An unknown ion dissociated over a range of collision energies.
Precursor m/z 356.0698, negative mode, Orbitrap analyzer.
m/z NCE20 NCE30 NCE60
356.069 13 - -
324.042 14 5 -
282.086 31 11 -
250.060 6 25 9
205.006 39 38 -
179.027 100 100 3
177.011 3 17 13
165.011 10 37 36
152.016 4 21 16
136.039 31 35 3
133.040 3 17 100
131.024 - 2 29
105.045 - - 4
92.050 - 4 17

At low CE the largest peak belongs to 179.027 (C8H7N2OS-); by high CE, 133.040 (C7H5N2O-) is largest.
Ion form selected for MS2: [M-H]-
Assigned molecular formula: C17H15N3O4S
Structure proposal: [nH]1c(SCC(=O)Nc2ccccc2C(=O)OC)c(C#N)c(C)cc1=O
